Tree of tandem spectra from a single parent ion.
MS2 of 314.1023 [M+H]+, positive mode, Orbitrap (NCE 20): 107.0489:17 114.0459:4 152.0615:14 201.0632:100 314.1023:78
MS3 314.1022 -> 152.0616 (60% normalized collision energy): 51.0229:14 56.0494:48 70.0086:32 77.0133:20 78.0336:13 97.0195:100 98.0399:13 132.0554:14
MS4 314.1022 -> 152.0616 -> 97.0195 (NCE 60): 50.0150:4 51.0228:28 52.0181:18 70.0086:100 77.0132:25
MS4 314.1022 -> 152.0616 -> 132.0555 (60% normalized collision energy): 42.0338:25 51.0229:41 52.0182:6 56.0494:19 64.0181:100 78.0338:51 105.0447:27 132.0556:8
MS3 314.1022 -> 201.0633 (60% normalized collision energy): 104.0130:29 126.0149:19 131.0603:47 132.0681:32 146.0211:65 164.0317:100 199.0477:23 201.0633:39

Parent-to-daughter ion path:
C13H12F4N5+ -(C6H5F3N2)-> C7H7FN3+ -(C3H5N)-> C4H2FN2+
C13H12F4N5+ -(C6H5F3N2)-> C7H7FN3+ -(FH)-> C7H6N3+
C13H12F4N5+ -(C4H4FN3)-> C9H8F3N2+
- Molecular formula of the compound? C13H11F4N5
- What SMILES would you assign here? c1(N2CC(Nc3ncncc3F)C2)cc(C(F)(F)F)ccn1
